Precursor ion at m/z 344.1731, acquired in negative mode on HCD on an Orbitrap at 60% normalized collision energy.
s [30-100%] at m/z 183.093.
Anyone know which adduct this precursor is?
[M-H]-
Which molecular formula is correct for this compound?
C17H23N5O3
